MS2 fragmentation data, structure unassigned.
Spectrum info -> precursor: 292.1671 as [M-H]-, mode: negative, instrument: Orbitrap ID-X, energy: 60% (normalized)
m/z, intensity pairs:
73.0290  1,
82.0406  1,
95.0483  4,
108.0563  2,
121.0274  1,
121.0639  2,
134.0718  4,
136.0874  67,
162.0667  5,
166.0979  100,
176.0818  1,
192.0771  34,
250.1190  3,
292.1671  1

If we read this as [M-H]-, the neutral should be 292.1671 + 1.0073 = 293.1744 Da.
Mass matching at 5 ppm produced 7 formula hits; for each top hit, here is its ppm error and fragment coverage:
C8H23N9OS -0.9 ppm, 80%
C15H23N3O3 +1.5 ppm, 100%
C13H25F2N3S +2.2 ppm, 35%
The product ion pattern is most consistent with C15H23N3O3 (mass error +1.5 ppm, RDBE 6).
Annotated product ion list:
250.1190 C12H16N3O3-, loss of C3H6
192.0771 C9H10N3O2-, loss of C6H12O
166.0979 C8H12N3O-, loss of C7H10O2
162.0667 C8H8N3O-, loss of C7H14O2
136.0874 C7H10N3-, loss of C8H12O3
134.0718 C7H8N3-, loss of C8H14O3
95.0483 C4H5N3-, loss of C11H17O3
Output: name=3,5-dimethyl-N-[5-(oxan-3-yl)-1H-pyrazol-3-yl]oxolane-2-carboxamide; formula=C15H23N3O3; smiles=CC1CC(C)C(C(=O)Nc2cc(C3CCCOC3)[nH]n2)O1
